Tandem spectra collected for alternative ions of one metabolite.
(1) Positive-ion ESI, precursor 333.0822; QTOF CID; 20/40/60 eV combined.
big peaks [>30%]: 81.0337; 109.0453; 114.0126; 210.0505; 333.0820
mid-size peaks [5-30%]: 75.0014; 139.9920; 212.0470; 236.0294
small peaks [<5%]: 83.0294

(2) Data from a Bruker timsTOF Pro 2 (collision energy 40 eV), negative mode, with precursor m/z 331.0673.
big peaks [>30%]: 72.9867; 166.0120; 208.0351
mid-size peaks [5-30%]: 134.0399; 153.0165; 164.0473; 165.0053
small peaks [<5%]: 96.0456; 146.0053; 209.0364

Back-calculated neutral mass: 332.0749 from 333.0822 as [M+H]+; 332.0746 from 331.0673 as [M-H]-.
Molecular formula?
C15H13FN4O2S
Assign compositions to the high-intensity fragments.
from the [M+H]+ precursor, 236.0294 C10H7FN3OS+; 210.0505 C9H9FN3S+; 114.0126 C3H4N3S+; 109.0453 C7H6F+; 81.0337 C5H5O+
Structure, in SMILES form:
O=C(NCc1ccco1)Nc1nnc(Cc2ccc(F)cc2)s1
